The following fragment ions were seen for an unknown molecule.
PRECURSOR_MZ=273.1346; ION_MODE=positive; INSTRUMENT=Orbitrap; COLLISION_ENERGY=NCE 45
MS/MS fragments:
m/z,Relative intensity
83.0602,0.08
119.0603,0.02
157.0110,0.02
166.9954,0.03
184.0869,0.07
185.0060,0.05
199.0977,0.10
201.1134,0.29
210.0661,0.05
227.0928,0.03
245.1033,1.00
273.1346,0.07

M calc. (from [M+H]+): 273.1346 - 1.0073 = 272.1273 Da
The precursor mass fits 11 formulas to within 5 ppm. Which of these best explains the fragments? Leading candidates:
C14H16N4O2 0.0 ppm, 92%
C10H21FO7 +0.7 ppm, 65%
C9H17ClN8 +3.1 ppm, 68%
C11H17FN4O3 -4.2 ppm, 65%
Anyone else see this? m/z 201.1134 fits C11H13N4+ from C14H16N4O2 but nothing from C9H17ClN8.
Formula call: C14H16N4O2 | 0.0 ppm | RDBE 9
With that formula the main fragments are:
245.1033 C12H13N4O2+, loss of ethylene (C2H4)
210.0661 C12H8N3O+, loss of C2H9NO
201.1134 C11H13N4+, loss of C3H4O2
199.0977 C11H11N4+, loss of C3H6O2 (methyl acetate or propionic acid)
184.0869 C11H10N3+, loss of C3H7NO2
These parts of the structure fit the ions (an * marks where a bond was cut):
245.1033 *OC(=O)c1ccc(Nc2nc(C)cc(N)n2)cc1
210.0661 *C(=O)c1ccc(Nc2nc(*)cc(C)n2)cc1
201.1134 *c1ccc(Nc2nc(C)cc(N)n2)cc1
199.0977 *c1ccc(Nc2nc(C)cc(N)n2)cc1
Output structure CCOC(=O)c1ccc(Nc2nc(C)cc(N)n2)cc1, formula C14H16N4O2.
Remember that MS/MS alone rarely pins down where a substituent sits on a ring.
